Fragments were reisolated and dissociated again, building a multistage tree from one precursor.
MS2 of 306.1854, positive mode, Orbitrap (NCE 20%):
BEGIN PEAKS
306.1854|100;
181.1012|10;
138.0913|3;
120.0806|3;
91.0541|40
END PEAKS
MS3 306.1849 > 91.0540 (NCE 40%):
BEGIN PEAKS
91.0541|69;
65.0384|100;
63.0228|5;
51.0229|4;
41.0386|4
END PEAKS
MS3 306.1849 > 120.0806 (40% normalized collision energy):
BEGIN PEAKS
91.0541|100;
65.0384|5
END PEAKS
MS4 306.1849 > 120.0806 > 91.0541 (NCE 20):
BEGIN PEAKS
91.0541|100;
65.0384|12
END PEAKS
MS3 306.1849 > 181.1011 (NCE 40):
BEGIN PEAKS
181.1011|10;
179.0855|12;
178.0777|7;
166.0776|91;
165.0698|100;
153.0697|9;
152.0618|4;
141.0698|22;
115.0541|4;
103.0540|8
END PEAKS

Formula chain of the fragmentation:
C21H24NO+ -(C14H17NO)-> C7H7+
C21H24NO+ -(C13H14O)-> C8H10N+ -(CH3N)-> C7H7+
C21H24NO+ -(C7H11NO)-> C14H13+
Q: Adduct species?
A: [M+H]+
Q: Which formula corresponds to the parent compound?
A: C21H23NO
Q: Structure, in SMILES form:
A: O=C(C1CC=CCC1)N(Cc1ccccc1)Cc1ccccc1
